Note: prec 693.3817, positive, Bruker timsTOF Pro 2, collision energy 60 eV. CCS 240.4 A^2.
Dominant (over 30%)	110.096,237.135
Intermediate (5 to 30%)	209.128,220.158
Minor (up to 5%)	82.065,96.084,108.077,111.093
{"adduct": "[2M+H]+", "neutral_mass": "346.1866", "formula": "C15H22N8O2", "precursor_ion": "C30H45N16O4+", "fragments": "237.135 C11H17N4O2+; 220.158 C11H18N5+; 110.096 C7H12N+", "smiles": "COC(=O)c1cn(C2CCCN(C(C)c3nnnn3C3CC3)C2)nn1", "name": "methyl 1-{1-[1-(1-cyclopropyl-1H-1,2,3,4-tetrazol-5-yl)ethyl]piperidin-3-yl}-1H-1,2,3-triazole-4-carboxylate"}
